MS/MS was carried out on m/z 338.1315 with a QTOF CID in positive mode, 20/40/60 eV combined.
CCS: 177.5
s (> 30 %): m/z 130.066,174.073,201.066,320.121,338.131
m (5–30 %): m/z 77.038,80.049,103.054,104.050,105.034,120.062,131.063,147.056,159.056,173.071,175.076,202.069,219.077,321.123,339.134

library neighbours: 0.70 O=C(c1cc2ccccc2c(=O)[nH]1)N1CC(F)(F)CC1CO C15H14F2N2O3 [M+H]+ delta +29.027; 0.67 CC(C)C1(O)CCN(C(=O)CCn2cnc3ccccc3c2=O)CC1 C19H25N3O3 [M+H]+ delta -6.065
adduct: [M+H]+
formula: C16H17F2N3O3
precursor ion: C16H18F2N3O3+
diagnostic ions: 77.038 = phenyl
rdbe: 9
smiles: O=C(CCc1nnc(-c2ccccc2)o1)N1CC(F)(F)CC1CO
